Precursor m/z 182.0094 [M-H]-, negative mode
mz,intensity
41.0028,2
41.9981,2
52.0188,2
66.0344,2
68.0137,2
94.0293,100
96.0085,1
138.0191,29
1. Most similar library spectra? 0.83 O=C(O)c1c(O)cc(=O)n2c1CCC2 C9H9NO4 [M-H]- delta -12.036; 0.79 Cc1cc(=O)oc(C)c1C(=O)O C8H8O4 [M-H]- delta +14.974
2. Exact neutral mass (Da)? 183.0168
3. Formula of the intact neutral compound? C7H5NO5
4. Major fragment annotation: 138.0191 C6H4NO3-; 94.0293 C5H4NO-
5. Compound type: Organoheterocyclic compounds > Pyridines and derivatives > Pyridinecarboxylic acids and derivatives
6. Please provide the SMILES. O=C(O)c1cc(=O)cc(C(=O)O)[nH]1
7. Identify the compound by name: Chelidamic acid
8. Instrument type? Orbitrap ID-X
9. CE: 30% (normalized)
